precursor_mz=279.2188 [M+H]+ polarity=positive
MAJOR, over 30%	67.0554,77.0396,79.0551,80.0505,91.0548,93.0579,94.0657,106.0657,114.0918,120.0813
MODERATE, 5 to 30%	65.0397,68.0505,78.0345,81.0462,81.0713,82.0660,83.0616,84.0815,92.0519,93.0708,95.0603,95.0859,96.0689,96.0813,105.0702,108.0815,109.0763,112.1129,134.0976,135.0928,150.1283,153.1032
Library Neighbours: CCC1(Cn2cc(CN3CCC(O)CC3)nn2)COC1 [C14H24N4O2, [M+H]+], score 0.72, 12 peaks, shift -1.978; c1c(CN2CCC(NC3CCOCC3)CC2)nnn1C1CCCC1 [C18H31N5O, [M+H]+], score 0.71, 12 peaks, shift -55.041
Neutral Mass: 278.2107
Formula: C15H26N4O
Diagnostic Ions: 84.0815 = tetrahydropyridinium (piperidine type)
Groups: alcohol; tertiary amine; piperidine
Smiles: CC1(C)CCC(n2cc(CN3CCC(O)CC3)nn2)C1
Instrument: Bruker timsTOF Pro 2
Collision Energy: 60 eV
Ccs: 176.5
